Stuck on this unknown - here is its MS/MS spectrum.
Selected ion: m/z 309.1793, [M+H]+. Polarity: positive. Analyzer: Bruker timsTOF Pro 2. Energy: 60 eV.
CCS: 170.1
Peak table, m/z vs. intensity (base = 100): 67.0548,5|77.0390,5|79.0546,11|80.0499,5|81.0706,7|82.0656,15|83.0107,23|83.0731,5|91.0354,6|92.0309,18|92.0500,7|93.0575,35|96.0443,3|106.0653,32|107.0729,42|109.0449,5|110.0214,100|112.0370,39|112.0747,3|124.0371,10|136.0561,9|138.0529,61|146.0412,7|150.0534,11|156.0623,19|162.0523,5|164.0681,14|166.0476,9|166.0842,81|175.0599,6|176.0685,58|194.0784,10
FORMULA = C14H23F3N2O2
SMILES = CC1(CNC(=O)C2CCN(CC(F)(F)F)CC2)CCCO1
